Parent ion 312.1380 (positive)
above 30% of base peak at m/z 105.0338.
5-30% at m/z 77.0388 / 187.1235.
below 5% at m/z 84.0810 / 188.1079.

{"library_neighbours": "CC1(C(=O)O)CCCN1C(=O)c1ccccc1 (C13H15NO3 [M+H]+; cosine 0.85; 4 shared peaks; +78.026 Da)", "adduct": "[M+H]+", "formula": "C14H21N3O3S", "diagnostic_ions": "105.0338 = benzoyl, 77.0388 = phenyl", "smiles": "CN(C)S(=O)(=O)NC1CCCN(C(=O)c2ccccc2)C1", "instrument": "Bruker timsTOF Pro 2", "collision_energy": "40 eV", "ccs": "166.3"}
